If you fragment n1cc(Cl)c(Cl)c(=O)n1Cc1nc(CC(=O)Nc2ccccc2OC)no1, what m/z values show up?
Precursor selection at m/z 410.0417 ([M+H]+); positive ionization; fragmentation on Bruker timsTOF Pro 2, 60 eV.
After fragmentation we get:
# 30-100%
176.9621 [C5H3Cl2N2O+] / 124.0761 [C7H10NO+] / 109.0526
# 5-30%
201.9700 / 188.9622 / 149.9512 / 106.9452 / 92.0497 [C6H6N+] / 77.0383 [C6H5+]
Ion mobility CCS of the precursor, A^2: 184.6
